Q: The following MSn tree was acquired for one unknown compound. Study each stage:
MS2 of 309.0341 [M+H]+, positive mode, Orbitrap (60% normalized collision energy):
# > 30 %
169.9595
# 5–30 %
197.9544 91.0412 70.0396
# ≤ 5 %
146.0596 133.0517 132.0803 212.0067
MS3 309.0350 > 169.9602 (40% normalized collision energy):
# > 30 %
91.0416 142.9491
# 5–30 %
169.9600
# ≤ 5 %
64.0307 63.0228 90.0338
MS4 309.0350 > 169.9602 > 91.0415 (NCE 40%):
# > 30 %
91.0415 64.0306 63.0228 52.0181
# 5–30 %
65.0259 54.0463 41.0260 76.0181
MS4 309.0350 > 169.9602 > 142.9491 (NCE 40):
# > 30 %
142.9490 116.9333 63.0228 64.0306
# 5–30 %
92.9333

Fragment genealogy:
C12H14BrN4O+ -(C6H9N3O)-> C6H5BrN+ -(Br)-> C6H5N+
C12H14BrN4O+ -(C6H9N3O)-> C6H5BrN+ -(CHN)-> C5H4Br+
FORMULA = C12H13BrN4O
SMILES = CC(Cn1cncn1)C(=O)Nc1ccc(Br)cc1
